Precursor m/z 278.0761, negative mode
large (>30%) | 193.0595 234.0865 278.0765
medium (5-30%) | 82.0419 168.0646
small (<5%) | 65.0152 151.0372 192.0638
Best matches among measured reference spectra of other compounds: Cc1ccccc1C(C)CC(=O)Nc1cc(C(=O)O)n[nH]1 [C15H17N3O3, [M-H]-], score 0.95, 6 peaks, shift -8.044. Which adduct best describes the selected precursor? [M-H]-. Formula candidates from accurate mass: C10H12F3N3O3 (+1.1 ppm), C13H11F2N3O2 (+5.2 ppm), C18H11F2N (-9.2 ppm); 30 CHNOPSFCl formulas within 10 ppm. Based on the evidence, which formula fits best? C10H12F3N3O3. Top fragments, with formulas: 234.0865 C9H11F3N3O-; 168.0646 C6H9F3NO-. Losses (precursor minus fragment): CO2 (carbon dioxide) to 234.0865. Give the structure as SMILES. CC(C)(CC(=O)Nc1cc(C(=O)O)[nH]n1)C(F)(F)F. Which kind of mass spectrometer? Bruker timsTOF Pro 2. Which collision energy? 20 eV. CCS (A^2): 154.0.
